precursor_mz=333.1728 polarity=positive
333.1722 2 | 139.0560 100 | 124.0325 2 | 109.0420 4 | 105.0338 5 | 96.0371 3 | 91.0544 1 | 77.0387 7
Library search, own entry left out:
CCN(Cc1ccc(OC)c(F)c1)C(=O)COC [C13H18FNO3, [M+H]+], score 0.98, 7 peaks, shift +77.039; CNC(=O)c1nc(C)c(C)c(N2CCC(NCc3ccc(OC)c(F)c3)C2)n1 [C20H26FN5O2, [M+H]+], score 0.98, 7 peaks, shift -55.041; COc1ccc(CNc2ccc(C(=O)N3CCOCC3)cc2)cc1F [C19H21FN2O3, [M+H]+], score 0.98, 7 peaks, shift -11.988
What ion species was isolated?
[M+H]+
What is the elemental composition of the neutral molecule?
C17H21FN4O2
Exercise: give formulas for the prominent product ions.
139.0560 C8H8FO+, 105.0338 C7H5O+, 96.0371 C6H5F+, 77.0387 C6H5+
What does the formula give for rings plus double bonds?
9
Groups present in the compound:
amide, methoxy, tertiary amine, benzene ring, piperazine, pyrazole, aryl fluoride
Predicted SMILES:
COc1ccc(CN2CCN(C(=O)c3cnn(C)c3)CC2)cc1F
Instrument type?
Bruker timsTOF Pro 2
Collision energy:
stepped 20/40/60 eV
Collision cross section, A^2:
185.2
